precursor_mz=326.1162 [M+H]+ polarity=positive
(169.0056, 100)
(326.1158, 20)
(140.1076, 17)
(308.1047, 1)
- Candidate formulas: C16H20ClNO4 (+2.6 ppm), C16H21Cl2N3 (-7.2 ppm), C15H17F2N3OS (+8.9 ppm), C12H16FN7OS (-9.8 ppm); 54 CHNOPSFCl formulas within 10 ppm
- What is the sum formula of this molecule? C16H20ClNO4
- Structure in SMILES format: COc1cc(C(=O)N2CCCCC2CCC(=O)O)ccc1Cl
- Instrument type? Bruker timsTOF Pro 2
- Collision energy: 20 eV
- Collision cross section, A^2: 175.3
